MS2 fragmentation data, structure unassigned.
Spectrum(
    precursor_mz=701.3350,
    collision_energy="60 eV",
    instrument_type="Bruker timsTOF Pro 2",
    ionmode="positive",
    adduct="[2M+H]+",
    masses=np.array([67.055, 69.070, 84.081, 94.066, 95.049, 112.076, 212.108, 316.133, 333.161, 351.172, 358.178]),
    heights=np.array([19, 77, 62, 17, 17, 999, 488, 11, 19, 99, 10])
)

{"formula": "C21H22N2O3", "smiles": "O=C1CCCCC(C(=O)Nc2cccc(-c3ccc4c(c3)CCO4)c2)N1"}
